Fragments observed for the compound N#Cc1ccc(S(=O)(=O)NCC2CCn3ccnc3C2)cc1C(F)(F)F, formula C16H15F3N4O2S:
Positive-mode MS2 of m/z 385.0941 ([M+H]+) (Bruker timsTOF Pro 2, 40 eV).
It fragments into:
+++, over 30%:
121.0767,122.0844 [C7H10N2+],385.0946 [C16H16F3N4O2S+]
++, 5 to 30%:
83.0606 [C4H7N2+],150.1032
+, up to 5%:
82.0525 [C4H6N2+],135.0923,151.1104
Ion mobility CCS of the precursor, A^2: 186.8
